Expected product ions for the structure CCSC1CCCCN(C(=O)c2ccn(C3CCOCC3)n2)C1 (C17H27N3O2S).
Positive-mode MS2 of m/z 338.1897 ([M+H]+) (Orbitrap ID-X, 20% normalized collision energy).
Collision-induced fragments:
112.050=5 | 124.050=19 = C5H6N3O+ | 192.113=100 = C10H14N3O+ | 254.132=41 = C12H20N3OS+ | 266.132=11 = C13H20N3OS+ | 276.171=9 = C15H22N3O2+ | 338.189=42 = C17H28N3O2S+
